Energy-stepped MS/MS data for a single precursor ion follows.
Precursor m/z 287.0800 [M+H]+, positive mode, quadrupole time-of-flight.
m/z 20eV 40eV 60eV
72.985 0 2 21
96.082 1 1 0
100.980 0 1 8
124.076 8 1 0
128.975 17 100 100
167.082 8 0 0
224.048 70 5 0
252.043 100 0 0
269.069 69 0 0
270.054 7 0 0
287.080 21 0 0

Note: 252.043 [C12H11ClNO3+] is the top peak at low CE, replaced by 128.975 [C5H2ClO2+] once the energy is high.
Fragments: 269.069 C12H14ClN2O3+, 252.043 C12H11ClNO3+, 224.048 C11H11ClNO2+, 128.975 C5H2ClO2+, 72.985 C3H2Cl+
Formula: C12H15ClN2O4
Smiles: NC(=O)CC1(O)CCCN(C(=O)c2ccc(Cl)o2)C1
